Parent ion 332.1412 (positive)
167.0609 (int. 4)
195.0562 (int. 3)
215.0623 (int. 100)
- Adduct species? [M+H]+
- Based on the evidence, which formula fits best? C17H18FN3O3
- Candidate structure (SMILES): O=C(NCC1COCCO1)c1cccnc1Nc1ccccc1F
- Annotated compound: N-[(1,4-dioxan-2-yl)methyl]-2-[(2-fluorophenyl)amino]pyridine-3-carboxamide
- Instrument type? Bruker timsTOF Pro 2
- Collision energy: 40 eV
- Collision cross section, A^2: 182.8
